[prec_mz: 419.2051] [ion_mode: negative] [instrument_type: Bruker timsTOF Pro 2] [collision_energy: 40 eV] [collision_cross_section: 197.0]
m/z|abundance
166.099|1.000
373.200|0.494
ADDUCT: [M+HCOO]-
NEUTRAL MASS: 374.2066
CANDIDATE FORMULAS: C18H26N6O3 (+0.7 ppm), C26H27FO (+6.2 ppm), C18H31FN2O3S (+7.9 ppm), C23H34S2 (-8.8 ppm), C21H27F5 (+9.6 ppm); 59 CHNOPSFCl formulas within 10 ppm
FORMULA: C18H26N6O3
GROUPS: amide; pyrrolidine; pyrazole; pyrimidine
SMILES: Cc1cc(CCC(=O)NC2CCN(c3cc(=O)n(C)c(=O)n3C)C2)nn1C
